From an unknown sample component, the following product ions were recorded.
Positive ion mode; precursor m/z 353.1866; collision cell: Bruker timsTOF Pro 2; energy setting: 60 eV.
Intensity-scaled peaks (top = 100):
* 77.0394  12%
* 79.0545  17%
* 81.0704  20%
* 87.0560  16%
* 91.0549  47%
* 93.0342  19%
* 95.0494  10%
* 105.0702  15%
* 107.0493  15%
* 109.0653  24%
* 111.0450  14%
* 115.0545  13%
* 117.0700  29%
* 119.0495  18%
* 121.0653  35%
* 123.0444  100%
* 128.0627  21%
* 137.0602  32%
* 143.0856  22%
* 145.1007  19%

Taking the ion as [M+H]+, the neutral mass is 353.1866 - 1.0073 = 352.1793 Da.
My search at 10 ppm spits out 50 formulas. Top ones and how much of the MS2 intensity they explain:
C18H25FN2O4 -1.5 ppm, 100%
C21H24N2O3 +1.8 ppm, 100%
C15H25N6O2P +4.7 ppm, 100%
Equal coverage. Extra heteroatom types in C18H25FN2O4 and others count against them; C21H24N2O3 stands (+1.8 ppm, RDBE 11).
Explained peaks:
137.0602 C8H9O2+, loss of C13H16N2O
123.0444 C7H7O2+, loss of C14H18N2O
121.0653 C8H9O+, loss of C13H16N2O2
117.0700 C9H9+, loss of C12H16N2O3
91.0549 C7H7+, loss of C14H18N2O3; benzyl/tropylium
Annotation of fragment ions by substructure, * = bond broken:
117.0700 *C1(*)Cc2ccccc2C1
Matched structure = 8-hydroxy-N-[(2-methyl-2,3-dihydro-1H-inden-2-yl)methyl]-2,3,4,5-tetrahydro-1,4-benzoxazepine-4-carboxamide, C21H24N2O3, CC1(CNC(=O)N2CCOc3cc(O)ccc3C2)Cc2ccccc2C1
